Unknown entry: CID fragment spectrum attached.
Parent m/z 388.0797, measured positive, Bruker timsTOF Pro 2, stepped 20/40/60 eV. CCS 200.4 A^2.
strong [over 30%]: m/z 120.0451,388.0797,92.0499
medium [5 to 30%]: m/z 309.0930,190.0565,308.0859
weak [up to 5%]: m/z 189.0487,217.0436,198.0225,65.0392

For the [M+H]+ case the neutral comes to 388.0797 - 1.0073 = 387.0724 Da.
Elemental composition C18H17N3O3S2 (+3.3 ppm, RDBE 12), picked from 169 formulas within 10 ppm.
Can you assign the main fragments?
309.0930 C17H15N3OS+, loss of CH3O2S
308.0859 C17H14N3OS+, loss of CH4O2S
217.0436 C11H9N2OS+, loss of C7H9NO2S
190.0565 C10H10N2S+, loss of C8H8NO3S
189.0487 C10H9N2S+, loss of C8H9NO3S
120.0451 C7H6NO+, loss of C11H12N2O2S2
92.0499 C6H6N+, loss of C12H12N2O3S2
Compound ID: N-(2-cyclopropyl-1,3-benzothiazol-6-yl)-3-methanesulfonamidobenzamide; molecular formula C18H17N3O3S2; SMILES CS(=O)(=O)Nc1cccc(C(=O)Nc2ccc3nc(C4CC4)sc3c2)c1
